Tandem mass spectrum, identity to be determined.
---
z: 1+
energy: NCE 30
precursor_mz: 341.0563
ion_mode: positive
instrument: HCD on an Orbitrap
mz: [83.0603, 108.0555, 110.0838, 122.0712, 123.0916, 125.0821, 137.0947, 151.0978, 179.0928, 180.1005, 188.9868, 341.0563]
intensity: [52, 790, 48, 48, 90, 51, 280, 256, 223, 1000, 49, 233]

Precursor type [M+H]+; M(neutral) = 341.0563 - 1.0073 = 340.0490 Da.
Candidate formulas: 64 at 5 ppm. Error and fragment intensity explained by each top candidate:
C13H14ClN4O3P -0.5 ppm, 100%
C14H14Cl2N4O2 -1.1 ppm, 100%
C9H11ClF2N6O4 -2.4 ppm, 100%
Tie-break: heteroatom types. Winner C14H14Cl2N4O2 (-1.1 ppm, RDBE 9); runner-up C13H14ClN4O3P needs more element kinds.
Peak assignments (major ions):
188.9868 C8H7Cl2O+, loss of C6H8N4O
180.1005 C8H12N4O+, loss of C6H3Cl2O
179.0928 C8H11N4O+, loss of C6H4Cl2O
151.0978 C7H11N4+, loss of C7H4Cl2O2
125.0821 C5H9N4+, loss of C9H6Cl2O2
108.0555 C5H6N3+, loss of C9H9Cl2NO2
83.0603 C4H7N2+, loss of C10H8Cl2N2O2
The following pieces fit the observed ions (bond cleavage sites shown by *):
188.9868 *C(C)Oc1cc(Cl)ccc1Cl
180.1005 *C(C)C(=O)NN=Cc1ccnn1C
179.0928 *C(C)C(=O)NN=Cc1ccnn1C
125.0821 *NN=Cc1ccnn1C
Structure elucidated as CC(Oc1cc(Cl)ccc1Cl)C(=O)NN=Cc1ccnn1C; its formula is C14H14Cl2N4O2.
